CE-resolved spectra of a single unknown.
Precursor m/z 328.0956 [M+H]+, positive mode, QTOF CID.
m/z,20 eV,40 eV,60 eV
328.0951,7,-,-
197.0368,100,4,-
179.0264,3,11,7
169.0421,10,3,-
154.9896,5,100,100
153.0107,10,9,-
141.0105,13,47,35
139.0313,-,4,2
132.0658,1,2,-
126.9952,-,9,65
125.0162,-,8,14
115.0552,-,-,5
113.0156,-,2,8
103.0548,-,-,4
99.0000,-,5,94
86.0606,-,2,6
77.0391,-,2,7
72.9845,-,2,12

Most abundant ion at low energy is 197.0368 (C10H10ClO2+); at high energy it is 154.9896 (C7H4ClO2+).
1. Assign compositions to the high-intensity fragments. 197.0368 C10H10ClO2+; 179.0264 C10H8ClO+; 154.9896 C7H4ClO2+; 153.0107 C8H6ClO+; 141.0105 C7H6ClO+; 126.9952 C6H4ClO+; 125.0162 C7H6Cl+; 99.0000 C5H4Cl+
2. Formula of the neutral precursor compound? C15H18ClNO5
3. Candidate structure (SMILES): CCCOc1ccc(Cl)cc1C(=O)N1CCOC(C(=O)O)C1
4. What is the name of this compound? 4-(5-chloro-2-propoxybenzoyl)morpholine-2-carboxylic acid
